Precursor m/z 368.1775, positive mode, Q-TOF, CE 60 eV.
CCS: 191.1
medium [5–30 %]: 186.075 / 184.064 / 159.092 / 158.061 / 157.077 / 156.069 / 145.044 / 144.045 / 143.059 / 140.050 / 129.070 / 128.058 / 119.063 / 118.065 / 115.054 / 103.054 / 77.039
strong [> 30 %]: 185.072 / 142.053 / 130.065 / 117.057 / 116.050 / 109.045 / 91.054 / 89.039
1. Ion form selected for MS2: [M+H]+
2. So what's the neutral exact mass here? 367.1696
3. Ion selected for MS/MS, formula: C21H23FN3O2+
4. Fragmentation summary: 130.065 C9H8N+; 109.045 C7H6F+; 89.039 C7H5+
5. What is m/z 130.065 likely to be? C9H8N+
6. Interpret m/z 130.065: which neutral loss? C12H15FN2O2
7. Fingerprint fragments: 109.045 = fluorobenzyl; 91.054 = benzyl/tropylium; 77.039 = phenyl
8. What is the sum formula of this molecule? C21H22FN3O2
9. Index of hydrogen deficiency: 12
10. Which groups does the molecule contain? amide; alcohol; benzene ring; pyrazole; aryl fluoride
11. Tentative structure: Cc1cc(C(=O)NCC(CO)Cc2ccccc2F)nn1-c1ccccc1
12. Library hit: N-{2-[(2-fluorophenyl)methyl]-3-hydroxypropyl}-5-methyl-1-phenyl-1H-pyrazole-3-carboxamide
